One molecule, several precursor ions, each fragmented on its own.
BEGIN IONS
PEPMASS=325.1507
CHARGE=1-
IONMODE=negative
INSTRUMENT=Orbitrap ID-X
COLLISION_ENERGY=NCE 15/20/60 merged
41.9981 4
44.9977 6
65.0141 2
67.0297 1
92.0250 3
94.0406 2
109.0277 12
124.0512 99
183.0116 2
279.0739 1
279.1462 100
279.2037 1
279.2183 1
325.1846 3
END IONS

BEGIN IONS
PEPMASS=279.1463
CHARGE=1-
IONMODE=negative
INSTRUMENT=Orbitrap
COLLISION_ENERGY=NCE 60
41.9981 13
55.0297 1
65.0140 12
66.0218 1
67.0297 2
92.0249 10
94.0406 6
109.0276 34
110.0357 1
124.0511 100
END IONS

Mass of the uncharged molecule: 280.1525 from 325.1507 as [M+HCOO]-, 280.1536 from 279.1463 as [M-H]-.
Q: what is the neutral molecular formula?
C13H20N4O3
Top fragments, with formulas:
from the [M+HCOO]- precursor, 279.1462 C13H19N4O3-; 124.0512 C5H6N3O-; 109.0277 C4H3N3O-; 92.0250 C4H2N3-; 41.9981 CNO-
What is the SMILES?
COc1nccc(NC(=O)NC2CCOC(C)(C)C2)n1
Name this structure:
1-(2,2-dimethyloxan-4-yl)-3-(2-methoxypyrimidin-4-yl)urea
